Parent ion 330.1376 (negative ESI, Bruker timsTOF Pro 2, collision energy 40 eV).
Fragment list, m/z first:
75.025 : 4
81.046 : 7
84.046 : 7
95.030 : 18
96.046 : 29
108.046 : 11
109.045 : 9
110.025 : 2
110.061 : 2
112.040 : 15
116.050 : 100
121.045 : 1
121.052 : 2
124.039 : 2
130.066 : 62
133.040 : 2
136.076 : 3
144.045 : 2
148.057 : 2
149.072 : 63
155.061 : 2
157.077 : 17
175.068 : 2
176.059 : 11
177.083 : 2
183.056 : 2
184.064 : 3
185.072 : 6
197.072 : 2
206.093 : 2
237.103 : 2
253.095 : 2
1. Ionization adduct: [M-H]-
2. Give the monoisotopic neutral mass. 331.1445
3. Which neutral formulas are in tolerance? C13H27F2NO2S2 (-0.8 ppm), C16H18FN5O2 (+1.3 ppm), C15H22FNO6 (+5.3 ppm), C10H23ClFN5O4 (+7.9 ppm); 44 CHNOPSFCl formulas within 10 ppm
4. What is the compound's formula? C16H18FN5O2
5. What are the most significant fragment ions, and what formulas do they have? 157.077 C10H9N2-; 112.040 C5H6NO2-; 108.046 C6H6NO-; 96.046 C5H6NO-; 95.030 C6H4F-
6. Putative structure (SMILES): Cc1c(NC(=O)C2(C)CNC(=O)C2)nnn1Cc1ccccc1F
